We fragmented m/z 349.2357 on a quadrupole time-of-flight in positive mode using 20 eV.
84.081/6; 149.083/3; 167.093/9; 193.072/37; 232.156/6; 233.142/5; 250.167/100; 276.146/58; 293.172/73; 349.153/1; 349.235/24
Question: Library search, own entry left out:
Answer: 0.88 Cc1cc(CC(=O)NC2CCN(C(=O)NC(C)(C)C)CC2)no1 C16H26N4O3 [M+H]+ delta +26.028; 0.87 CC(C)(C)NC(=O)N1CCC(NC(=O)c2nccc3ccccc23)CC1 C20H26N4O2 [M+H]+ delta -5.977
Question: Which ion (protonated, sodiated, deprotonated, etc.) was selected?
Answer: [M+H]+
Question: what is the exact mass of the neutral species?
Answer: 348.2274
Question: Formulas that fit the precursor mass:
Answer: C17H28N6O2 (+3.0 ppm), C12H28F4N6O (+6.8 ppm), C22H28N4 (-8.5 ppm), C19H37ClOS (+8.8 ppm); 22 CHNOPSFCl formulas within 10 ppm
Question: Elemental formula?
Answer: C17H28N6O2
Question: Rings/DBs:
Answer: 7
Question: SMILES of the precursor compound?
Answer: CNc1nc(C)cc(C(=O)NC2CCN(C(=O)NC(C)(C)C)CC2)n1
